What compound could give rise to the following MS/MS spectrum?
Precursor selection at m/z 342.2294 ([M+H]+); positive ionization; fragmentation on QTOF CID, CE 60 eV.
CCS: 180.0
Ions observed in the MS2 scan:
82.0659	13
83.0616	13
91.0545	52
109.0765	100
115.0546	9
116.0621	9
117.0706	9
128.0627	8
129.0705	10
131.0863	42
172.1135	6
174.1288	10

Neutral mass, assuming [M+H]+: 342.2294 - 1.0073 = 341.2221 Da.
18 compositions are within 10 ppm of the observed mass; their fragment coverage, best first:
C19H27N5O +1.7 ppm, 100%
C16H28FN5O2 -1.7 ppm, 93%
C17H32N3O2P -3.2 ppm, 91%
C16H31N5OS -8.2 ppm, 88%
Fragment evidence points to C19H27N5O; deviation +1.7 ppm, 9 rings plus double bonds.
Identify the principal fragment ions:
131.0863 C10H11+, loss of C9H17N5O
109.0765 C6H9N2+, loss of C13H19N3O
91.0545 C7H7+, loss of C12H21N5O; benzyl/tropylium
83.0616 C4H7N2+, loss of C15H21N3O
82.0659 C5H8N+, loss of C14H20N4O
On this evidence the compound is rac-1-[1-(1-methyl-1H-pyrazol-5-yl)ethyl]-3-{[(3R,4R)-1-methyl-4-phenylpyrrolidin-3-yl]methyl}urea (C19H27N5O), SMILES C(C)(NC(=O)NCC1CN(C)CC1c1ccccc1)c1ccnn1C.
Isomeric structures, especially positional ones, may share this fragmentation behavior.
